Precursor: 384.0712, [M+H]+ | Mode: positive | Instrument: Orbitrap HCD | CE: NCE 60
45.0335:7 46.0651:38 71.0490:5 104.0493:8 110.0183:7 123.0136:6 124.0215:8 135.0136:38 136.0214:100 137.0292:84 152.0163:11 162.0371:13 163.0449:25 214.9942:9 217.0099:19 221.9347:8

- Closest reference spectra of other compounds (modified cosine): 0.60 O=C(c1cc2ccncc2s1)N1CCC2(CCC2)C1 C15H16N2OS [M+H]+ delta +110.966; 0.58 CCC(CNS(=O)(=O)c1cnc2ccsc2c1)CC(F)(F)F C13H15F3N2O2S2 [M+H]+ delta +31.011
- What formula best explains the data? C12H21N3O5S3
- What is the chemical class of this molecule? Organoheterocyclic compounds > Thienothiazines
- Top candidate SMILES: CCNC1CN(CCCOC)S(=O)(=O)c2sc(S(N)(=O)=O)cc21
- Proposed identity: Brinzolamide
